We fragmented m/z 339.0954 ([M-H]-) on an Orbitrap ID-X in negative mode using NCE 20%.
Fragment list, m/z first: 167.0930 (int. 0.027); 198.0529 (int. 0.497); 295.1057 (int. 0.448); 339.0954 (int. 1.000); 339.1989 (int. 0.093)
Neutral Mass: 340.1035
Precursor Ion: C16H14F3N2O3-
Fragments: 295.1057 C15H14F3N2O-, 198.0529 C10H7F3N-
Neutral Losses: CO2 (carbon dioxide) to 295.1057
Formula: C16H15F3N2O3
Rdbe: 9
Groups: carboxylic acid; amide; benzene ring; indole; pyrrolidine; trifluoromethyl
Smiles: c1cc(C(F)(F)F)cc2cc(C(=O)N3CCC(C(=O)O)C3)n(C)c12
